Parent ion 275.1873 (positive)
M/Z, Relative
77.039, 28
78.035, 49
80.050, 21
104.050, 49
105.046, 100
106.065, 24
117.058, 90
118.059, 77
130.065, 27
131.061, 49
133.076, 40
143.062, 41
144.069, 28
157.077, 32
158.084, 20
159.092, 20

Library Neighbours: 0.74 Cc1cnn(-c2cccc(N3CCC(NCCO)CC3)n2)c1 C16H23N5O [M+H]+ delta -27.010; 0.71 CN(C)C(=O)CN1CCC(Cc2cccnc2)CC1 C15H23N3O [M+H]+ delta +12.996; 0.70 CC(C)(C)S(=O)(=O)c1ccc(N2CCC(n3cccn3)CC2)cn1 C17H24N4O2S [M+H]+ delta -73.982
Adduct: [M+H]+
Candidate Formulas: C15H22N4O (+2.4 ppm), C10H22F4N4 (+7.2 ppm), C14H26O5 (+7.3 ppm), C12H26N4OS (-9.9 ppm); 9 CHNOPSFCl formulas within 10 ppm
Formula: C15H22N4O
Smiles: NC(=O)c1cc(N2CCC(NCC3CC3)CC2)ccn1
Instrument: Bruker timsTOF Pro 2
Collision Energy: 60 eV
Ccs: 173.0
